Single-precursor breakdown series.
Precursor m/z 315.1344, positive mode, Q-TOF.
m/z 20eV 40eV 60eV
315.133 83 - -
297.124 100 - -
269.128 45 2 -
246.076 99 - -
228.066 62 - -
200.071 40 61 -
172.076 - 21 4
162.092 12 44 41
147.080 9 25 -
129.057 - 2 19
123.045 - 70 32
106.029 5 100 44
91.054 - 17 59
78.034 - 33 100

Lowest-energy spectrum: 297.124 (C17H17N2O3+) on top. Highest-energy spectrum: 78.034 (C5H4N+) on top.
- Precursor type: [M+H]+
- Annotated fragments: 297.124 C17H17N2O3+; 269.128 C16H17N2O2+; 172.076 C11H10NO+; 162.092 C10H12NO+; 147.080 C10H11O+; 129.057 C9H7N+; 106.029 C6H4NO+; 91.054 C7H7+
- Based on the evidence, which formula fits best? C17H18N2O4
- Proposed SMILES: CCc1ccc(C2CCCN2C(=O)c2ccc(C(=O)O)nc2)o1
